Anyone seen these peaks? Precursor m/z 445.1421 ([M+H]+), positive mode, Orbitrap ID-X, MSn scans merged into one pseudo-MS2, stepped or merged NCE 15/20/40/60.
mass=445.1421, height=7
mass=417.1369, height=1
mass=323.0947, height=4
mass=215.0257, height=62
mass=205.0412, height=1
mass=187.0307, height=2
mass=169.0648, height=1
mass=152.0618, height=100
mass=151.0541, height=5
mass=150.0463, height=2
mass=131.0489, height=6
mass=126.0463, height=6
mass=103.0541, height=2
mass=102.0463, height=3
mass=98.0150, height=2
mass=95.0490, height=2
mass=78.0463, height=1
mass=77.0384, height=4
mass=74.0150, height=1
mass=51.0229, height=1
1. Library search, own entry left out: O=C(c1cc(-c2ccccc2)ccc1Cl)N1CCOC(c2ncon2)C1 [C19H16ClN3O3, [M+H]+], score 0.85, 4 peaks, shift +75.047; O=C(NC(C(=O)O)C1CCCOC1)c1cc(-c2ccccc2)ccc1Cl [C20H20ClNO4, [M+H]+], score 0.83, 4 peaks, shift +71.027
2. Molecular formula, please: C25H21ClN4O2
3. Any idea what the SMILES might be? O(Cc1cn(C2CN(C(=O)c3ccc(-c4cccc(Cl)c4)cc3)C2)nn1)c1ccccc1
